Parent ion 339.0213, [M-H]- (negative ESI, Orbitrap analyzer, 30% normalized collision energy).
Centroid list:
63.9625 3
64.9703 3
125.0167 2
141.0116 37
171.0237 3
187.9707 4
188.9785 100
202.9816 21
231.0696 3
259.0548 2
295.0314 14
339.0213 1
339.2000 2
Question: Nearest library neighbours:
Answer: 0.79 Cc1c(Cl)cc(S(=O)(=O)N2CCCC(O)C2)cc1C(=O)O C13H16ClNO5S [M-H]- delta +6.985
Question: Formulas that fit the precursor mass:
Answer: C14H13ClN2O4S (+0.4 ppm), C13H10F5O3P (-0.6 ppm), C13H13N2O5PS (+0.9 ppm), C8H8F3N6O4P (-3.2 ppm), C17H12ClF3S (-4.3 ppm); 72 CHNOPSFCl formulas within 5 ppm
Question: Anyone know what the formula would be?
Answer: C14H13ClN2O4S
Question: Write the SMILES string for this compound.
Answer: Cc1cc(S(=O)(=O)NCc2cc(Cl)ccn2)ccc1C(=O)O
